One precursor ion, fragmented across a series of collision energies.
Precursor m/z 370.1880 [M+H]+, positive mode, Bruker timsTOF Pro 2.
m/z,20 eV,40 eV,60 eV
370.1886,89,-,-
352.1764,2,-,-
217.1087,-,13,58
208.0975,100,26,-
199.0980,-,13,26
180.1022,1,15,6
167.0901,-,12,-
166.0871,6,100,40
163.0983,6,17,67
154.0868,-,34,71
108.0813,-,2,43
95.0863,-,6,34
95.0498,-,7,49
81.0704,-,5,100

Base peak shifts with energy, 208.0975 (C11H14NO3+) first, then 81.0704 (C6H9+) at the top of the ramp.
Label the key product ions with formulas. 217.1087 C11H13N4O+; 208.0975 C11H14NO3+; 199.0980 C11H11N4+; 180.1022 C10H14NO2+; 166.0871 C9H12NO2+; 163.0983 C8H11N4+; 154.0868 C8H12NO2+; 108.0813 C7H10N+. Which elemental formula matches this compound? C19H23N5O3. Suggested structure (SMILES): Cc1nn(C)c2ncc(NC(=O)CCN3C(=O)C4CCCCC4C3=O)cc12.
